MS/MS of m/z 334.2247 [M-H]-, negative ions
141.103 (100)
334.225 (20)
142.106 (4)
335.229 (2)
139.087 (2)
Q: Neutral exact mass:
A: 335.2321
Q: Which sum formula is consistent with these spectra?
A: C17H29N5O2
Q: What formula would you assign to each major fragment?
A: 141.103 C7H13N2O-
Q: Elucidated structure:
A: CC(=O)NC1CCCN(C(=O)NCC(C)Cn2nc(C)cc2C)C1
Q: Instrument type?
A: Bruker timsTOF Pro 2
Q: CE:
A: 20 eV
Q: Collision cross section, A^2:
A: 185.1
